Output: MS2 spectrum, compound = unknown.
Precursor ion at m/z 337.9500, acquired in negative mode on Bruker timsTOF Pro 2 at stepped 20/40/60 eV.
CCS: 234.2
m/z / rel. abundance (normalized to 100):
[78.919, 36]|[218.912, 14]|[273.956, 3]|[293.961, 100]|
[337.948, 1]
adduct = [M-H]-
precursor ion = C10H10BrFNO4S-
fragments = 293.961 C9H10BrFNO2S-; 218.912 C6H4BrO2S-; 78.919 Br-
neutral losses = CO2 (carbon dioxide) to 293.961
formula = C10H11BrFNO4S
smiles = O=C(O)c1ccc(Br)cc1S(=O)(=O)NCCCF
